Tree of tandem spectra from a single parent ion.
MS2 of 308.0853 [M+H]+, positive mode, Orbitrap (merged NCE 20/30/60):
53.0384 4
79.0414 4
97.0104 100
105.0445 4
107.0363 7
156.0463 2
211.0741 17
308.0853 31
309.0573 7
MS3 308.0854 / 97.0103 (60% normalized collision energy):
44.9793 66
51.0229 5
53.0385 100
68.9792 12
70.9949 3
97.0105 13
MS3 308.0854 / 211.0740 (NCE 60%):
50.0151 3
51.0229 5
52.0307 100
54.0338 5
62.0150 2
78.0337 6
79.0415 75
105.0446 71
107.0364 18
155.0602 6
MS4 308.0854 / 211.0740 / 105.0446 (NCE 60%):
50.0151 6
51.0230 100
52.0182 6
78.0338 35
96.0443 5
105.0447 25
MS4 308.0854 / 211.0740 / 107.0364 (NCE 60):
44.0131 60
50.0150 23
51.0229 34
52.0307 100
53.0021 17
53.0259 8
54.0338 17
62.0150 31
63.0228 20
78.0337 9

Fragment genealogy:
C17H14N3OS+, minus C12H9N3O gives C5H5S+
C17H14N3OS+, minus C5H5S gives C12H9N3O+, minus C6H4NO gives C6H5N2+
FORMULA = C17H13N3OS
SMILES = c1cncc(-c2nc3cc(NCc4cccs4)ccc3o2)c1
